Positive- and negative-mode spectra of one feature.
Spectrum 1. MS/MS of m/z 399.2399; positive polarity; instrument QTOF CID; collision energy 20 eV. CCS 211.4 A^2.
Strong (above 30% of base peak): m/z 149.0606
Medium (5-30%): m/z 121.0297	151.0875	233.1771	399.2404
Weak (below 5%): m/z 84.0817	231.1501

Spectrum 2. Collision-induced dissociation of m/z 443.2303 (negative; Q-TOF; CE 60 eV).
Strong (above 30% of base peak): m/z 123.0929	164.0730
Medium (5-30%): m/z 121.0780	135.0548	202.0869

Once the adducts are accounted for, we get 398.2326 from 399.2399 as [M+H]+, 398.2321 from 443.2303 as [M+HCOO]-.
1. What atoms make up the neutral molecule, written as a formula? C22H30N4O3
2. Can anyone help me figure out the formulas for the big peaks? from the [M+HCOO]- precursor, 202.0869 C12H12NO2-, 164.0730 C9H10NO2-, 135.0548 C7H7N2O-, 123.0929 C7H11N2-, 121.0780 C7H9N2-
3. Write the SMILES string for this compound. CCOc1ccc(C(=O)N2CCC(NC(=O)c3cnn(CC(C)C)c3)CC2)cc1
